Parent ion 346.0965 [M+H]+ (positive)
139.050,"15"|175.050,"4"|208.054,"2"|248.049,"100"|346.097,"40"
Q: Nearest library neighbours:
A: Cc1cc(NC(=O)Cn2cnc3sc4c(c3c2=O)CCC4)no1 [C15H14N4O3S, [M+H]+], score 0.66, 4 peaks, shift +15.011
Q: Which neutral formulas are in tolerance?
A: C15H15N5O3S (-1.0 ppm), C15H12F5N3O (-2.4 ppm), C23H11N3O (-2.9 ppm), C9H21Cl2N7OS (-3.8 ppm); 40 CHNOPSFCl formulas within 5 ppm
Q: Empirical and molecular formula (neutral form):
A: C15H15N5O3S
Q: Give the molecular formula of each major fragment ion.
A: 248.049 C11H10N3O2S+, 139.050 C6H7N2O2+
Q: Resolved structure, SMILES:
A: Cc1cc(NC(=O)CSc2nnc(-c3ccc(O)cc3)n2C)no1
Q: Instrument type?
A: Orbitrap ID-X
Q: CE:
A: NCE 20
